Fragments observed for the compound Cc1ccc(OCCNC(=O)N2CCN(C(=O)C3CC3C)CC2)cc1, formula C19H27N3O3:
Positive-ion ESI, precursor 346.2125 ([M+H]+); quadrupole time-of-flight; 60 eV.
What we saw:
(87.092, 100)(C4H11N2+) (83.049, 58)(C5H7O+) (156.113, 10)(C7H14N3O+) (113.071, 10)(C5H9N2O+) (70.065, 6)(C4H8N+) (91.054, 4)(C7H7+) (85.076, 3)(C4H9N2+) (71.060, 3)(C3H7N2+)
